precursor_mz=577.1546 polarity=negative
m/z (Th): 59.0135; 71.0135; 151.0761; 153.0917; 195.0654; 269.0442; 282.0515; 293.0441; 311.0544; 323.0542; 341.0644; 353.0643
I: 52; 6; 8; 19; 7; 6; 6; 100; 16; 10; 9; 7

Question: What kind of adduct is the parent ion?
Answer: [M-H]-
Question: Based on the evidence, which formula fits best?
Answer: C27H30O14
Question: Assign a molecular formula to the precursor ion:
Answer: C27H29O14-
Question: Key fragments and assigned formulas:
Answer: 311.0544 C17H11O6-; 293.0441 C17H9O5-; 59.0135 C2H3O2-
Question: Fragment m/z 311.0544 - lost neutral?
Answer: C10H18O8
Question: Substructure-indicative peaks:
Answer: 59.0135 = acetate or sugar cross-ring ion
Question: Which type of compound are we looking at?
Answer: Phenylpropanoids and polyketides > Flavonoids > Flavonoid glycosides
Question: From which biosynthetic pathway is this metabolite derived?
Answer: Shikimates and Phenylpropanoids > Flavonoids > Flavones
Question: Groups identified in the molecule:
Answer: phenol, alcohol, glycoside, benzene ring
Question: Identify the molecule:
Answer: isovitexin 2''-O-rhamnoside
Question: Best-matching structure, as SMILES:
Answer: CC1OC(OC2C(c3c(O)cc4oc(-c5ccc(O)cc5)cc(=O)c4c3O)OC(CO)C(O)C2O)C(O)C(O)C1O
Question: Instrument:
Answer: Orbitrap ID-X
Question: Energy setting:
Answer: 45% (normalized)
